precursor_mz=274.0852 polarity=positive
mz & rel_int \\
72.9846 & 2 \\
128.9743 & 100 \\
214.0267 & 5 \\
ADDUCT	[M+H]+
NEUTRAL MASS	273.0768
FORMULA	C12H16ClNO4
FRAGMENTS	214.0267 C9H9ClNO3+, 128.9743 C5H2ClO2+
SMILES	COCCC1COCCN1C(=O)c1ccc(Cl)o1
INSTRUMENT	Bruker timsTOF Pro 2
COLLISION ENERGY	40 eV
